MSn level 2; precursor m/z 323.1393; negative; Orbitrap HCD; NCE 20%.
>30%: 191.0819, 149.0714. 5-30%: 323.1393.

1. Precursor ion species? [M-H]-
2. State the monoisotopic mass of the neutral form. 324.1474
3. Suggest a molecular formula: C19H20N2O3
4. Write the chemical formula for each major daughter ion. 191.0819 C10H11N2O2-, 149.0714 C8H9N2O-
5. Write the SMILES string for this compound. CNC(=O)c1cccc(NC(=O)CC2OCCc3ccccc32)c1
